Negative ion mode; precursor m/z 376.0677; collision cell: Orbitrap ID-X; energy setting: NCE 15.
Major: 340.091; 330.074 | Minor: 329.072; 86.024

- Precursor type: [M+Cl]-
- Which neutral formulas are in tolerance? C20H17ClFNO (+0.1 ppm), C15H14F3N3O3 (-1.3 ppm), C10H15ClF3N7O (+1.3 ppm), C10H17F2N5O4S (+4.0 ppm), C12H23NO6S2 (+4.7 ppm); 42 CHNOPSFCl formulas within 5 ppm
- Which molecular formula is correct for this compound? C15H14F3N3O3
- What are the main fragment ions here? 340.091 C15H13F3N3O3-
- What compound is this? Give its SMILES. C1CC(c2nc(C(=O)Nc3ccc(C(F)(F)F)nc3)co2)CCO1
